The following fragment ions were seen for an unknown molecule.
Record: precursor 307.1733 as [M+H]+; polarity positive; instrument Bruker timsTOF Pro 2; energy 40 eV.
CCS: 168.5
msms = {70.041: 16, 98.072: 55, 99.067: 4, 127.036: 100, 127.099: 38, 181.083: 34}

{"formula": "C16H20F2N4", "smiles": "CCn1nncc1CNC1(c2ccc(F)cc2F)CCCC1"}
